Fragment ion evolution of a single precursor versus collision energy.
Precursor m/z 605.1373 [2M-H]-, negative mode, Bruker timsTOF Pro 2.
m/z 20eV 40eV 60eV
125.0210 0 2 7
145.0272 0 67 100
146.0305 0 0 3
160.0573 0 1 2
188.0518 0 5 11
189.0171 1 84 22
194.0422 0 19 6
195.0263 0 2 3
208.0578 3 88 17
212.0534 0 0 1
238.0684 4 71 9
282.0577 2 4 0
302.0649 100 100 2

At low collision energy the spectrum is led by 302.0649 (C13H11F3NO4-); at high energy, 145.0272 (C7H4F3-) takes over.
Q: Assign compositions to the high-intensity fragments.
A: 302.0649 C13H11F3NO4-, 238.0684 C12H10F2NO2-, 208.0578 C11H8F2NO-, 194.0422 C10H6F2NO-, 188.0518 C11H7FNO-, 145.0272 C7H4F3-
Q: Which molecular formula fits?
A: C13H12F3NO4
Q: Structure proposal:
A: O=C(O)C1COCCN1C(=O)c1ccc(C(F)F)cc1F
